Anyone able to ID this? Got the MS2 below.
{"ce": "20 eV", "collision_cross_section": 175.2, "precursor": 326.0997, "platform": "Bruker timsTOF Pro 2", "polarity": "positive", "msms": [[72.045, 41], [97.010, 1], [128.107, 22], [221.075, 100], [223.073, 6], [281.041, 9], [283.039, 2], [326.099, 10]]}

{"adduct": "[M+H]+", "neutral_mass": "325.0919", "precursor_ion": "C14H20N3O2S2+", "fragments": "281.041 C12H13N2O2S2+; 128.107 C7H14NO+; 72.045 C3H6NO+", "neutral_losses": "C2H7N (dimethylamine or ethylamine) to 281.041", "formula": "C14H19N3O2S2", "rdbe": "7", "groups": "amide, thioether, thiophene", "smiles": "n1nc(Cc2cccs2)oc1SC(C(=O)N(C)C)C(C)C"}
